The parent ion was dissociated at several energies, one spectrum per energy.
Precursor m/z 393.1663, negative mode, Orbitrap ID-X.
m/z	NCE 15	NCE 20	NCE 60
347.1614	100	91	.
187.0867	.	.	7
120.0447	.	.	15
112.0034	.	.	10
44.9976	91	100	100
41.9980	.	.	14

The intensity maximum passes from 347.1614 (C18H23N2O5-) at low energy to 44.9976 (CHO2-) at high energy.
Question: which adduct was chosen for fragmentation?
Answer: [M+HCOO]-
Question: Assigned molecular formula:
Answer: C18H24N2O5
Question: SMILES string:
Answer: COC(=O)C1CC(NC(=O)c2ccccc2)CN1C(=O)OC(C)(C)C
